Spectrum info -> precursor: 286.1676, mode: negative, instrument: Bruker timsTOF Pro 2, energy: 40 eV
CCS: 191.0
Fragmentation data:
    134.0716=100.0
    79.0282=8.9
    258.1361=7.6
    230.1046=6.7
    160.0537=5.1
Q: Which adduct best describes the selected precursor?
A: [M-H]-
Q: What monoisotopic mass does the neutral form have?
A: 287.1746
Q: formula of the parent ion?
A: C15H20N5O-
Q: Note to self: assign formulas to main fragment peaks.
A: 258.1361 C13H16N5O-, 230.1046 C11H12N5O-, 160.0537 C8H6N3O-, 134.0716 C7H8N3-
Q: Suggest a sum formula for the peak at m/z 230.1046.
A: C11H12N5O-
Q: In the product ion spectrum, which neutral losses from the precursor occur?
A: C2H4 (ethylene) to 258.1361
Q: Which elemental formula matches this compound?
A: C15H21N5O
Q: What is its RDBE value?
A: 8
Q: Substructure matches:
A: tertiary amine; urea; piperazine; pyrimidine
Q: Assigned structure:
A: O=C(Nc1cnc(C2CC2)nc1)N1CCN(C2CC2)CC1
Q: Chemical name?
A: 4-cyclopropyl-N-(2-cyclopropylpyrimidin-5-yl)piperazine-1-carboxamide
